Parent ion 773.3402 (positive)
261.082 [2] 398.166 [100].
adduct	[2M+Na]+
formula	C20H23F2N3O2
groups	lactam, alcohol, tertiary amine, benzene ring, pyridine, aryl fluoride
smiles	O=C1C(N(CCO)Cc2cccnc2)CCCN1Cc1ccc(F)cc1F
name	1-[(2,4-difluorophenyl)methyl]-3-[(2-hydroxyethyl)[(pyridin-3-yl)methyl]amino]piperidin-2-one
instrument	Bruker timsTOF Pro 2
collision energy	stepped 20/40/60 eV
ccs	257.4
